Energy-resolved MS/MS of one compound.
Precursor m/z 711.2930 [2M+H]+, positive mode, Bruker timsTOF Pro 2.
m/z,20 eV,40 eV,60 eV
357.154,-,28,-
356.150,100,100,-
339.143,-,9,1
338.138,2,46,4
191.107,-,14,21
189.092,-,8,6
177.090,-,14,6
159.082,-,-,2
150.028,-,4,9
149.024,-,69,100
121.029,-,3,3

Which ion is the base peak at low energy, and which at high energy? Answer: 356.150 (C20H22NO5+) and 149.024 (C8H5O3+), respectively.
FRAGMENTS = 356.150 C20H22NO5+, 338.138 C20H20NO4+, 191.107 C12H15O2+, 177.090 C11H13O2+, 149.024 C8H5O3+
FORMULA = C20H21NO5
SMILES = COc1cc(CC2CN(C(=O)c3cccc(C(=O)O)c3)C2)cc(OC)c1
NAME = 3-{3-[(3,5-dimethoxyphenyl)methyl]azetidine-1-carbonyl}benzoic acid
